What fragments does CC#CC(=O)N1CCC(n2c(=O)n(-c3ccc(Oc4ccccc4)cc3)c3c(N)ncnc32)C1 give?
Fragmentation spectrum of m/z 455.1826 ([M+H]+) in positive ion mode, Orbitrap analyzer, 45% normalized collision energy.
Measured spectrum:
strong (>30%): 320.114 [C17H14N5O2+] 136.076 [C8H10NO+] 70.065 [C4H8N+] 67.018 [C4H3O+]
medium (5-30%): 227.080 150.041 [C5H4N5O+] 69.033 [C4H5O+]
weak (<5%): 389.172 [C21H21N6O2+]
